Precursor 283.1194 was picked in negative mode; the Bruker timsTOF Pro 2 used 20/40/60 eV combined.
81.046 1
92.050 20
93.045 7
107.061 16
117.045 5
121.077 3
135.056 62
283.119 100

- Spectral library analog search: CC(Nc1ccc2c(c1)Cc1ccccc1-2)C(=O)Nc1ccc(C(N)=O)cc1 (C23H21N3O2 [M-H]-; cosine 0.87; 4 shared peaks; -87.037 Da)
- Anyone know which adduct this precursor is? [M-H]-
- Formula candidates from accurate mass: C15H16N4O2 (-2.3 ppm), C8H21FN6S2 (+4.8 ppm), C12H17FN4O3 (-6.3 ppm), C11H12N10 (+7.2 ppm); 24 CHNOPSFCl formulas within 10 ppm
- Anyone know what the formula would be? C15H16N4O2
- Elemental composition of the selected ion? C15H15N4O2-
- Compound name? N-(4-carbamoylphenyl)-5H,6H,7H,8H-imidazo[1,2-a]pyridine-6-carboxamide
- Identify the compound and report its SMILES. NC(=O)c1ccc(NC(=O)C2CCc3nccn3C2)cc1
